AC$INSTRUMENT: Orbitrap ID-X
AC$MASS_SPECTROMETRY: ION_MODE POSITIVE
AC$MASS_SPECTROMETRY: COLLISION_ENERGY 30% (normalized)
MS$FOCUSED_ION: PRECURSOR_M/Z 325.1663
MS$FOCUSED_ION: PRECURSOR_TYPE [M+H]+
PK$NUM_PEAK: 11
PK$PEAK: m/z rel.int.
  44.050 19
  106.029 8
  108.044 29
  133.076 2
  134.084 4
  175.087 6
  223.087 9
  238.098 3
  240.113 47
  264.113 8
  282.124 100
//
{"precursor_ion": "C18H21N4O2+", "formula": "C18H20N4O2", "rdbe": "11", "groups": "amide; primary amine; benzene ring; pyridine", "smiles": "CC(N)CC(=O)Nc1ccc2c(c1)CCN2C(=O)c1cccnc1"}
